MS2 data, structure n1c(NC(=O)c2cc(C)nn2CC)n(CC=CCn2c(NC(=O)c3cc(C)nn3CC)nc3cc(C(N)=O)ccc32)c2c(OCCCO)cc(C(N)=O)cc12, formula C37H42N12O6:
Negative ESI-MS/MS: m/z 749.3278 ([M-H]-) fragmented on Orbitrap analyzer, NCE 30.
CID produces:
201.0420, 3;
275.0770, 3;
311.1251, 100;
363.1552, 6;
385.1616, 77;
437.1931, 9
